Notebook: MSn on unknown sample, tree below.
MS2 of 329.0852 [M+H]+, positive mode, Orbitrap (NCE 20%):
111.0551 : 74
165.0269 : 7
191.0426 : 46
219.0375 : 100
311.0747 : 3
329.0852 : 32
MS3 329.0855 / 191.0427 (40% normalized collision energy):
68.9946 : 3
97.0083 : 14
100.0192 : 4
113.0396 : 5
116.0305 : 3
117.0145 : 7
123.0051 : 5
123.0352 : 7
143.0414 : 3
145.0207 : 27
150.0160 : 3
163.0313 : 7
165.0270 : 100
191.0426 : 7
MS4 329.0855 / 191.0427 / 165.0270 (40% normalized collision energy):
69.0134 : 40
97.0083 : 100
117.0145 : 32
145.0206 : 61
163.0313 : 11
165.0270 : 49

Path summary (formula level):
C13H12F3N4O3+, minus C6H6N2O2 gives C7H6F3N2O+, minus C2H2 gives C5H4F3N2O+
1. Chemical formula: C13H11F3N4O3
2. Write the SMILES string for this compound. c1(C(F)(F)F)ccc(=O)n(C(C)C(=O)Nc2ncccc2O)n1
